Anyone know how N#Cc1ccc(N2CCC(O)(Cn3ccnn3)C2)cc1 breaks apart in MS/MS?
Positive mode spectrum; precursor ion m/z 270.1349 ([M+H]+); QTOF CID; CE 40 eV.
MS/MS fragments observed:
m/z (Th);rel_int;ion
102.034;8;C7H4N+
104.050;9;C7H6N+
129.045;14;C8H5N2+
131.061;100;C8H7N2+
168.069;8;C11H8N2+
169.076;5;C11H9N2+
183.092;21;C12H11N2+
CCS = 174.2
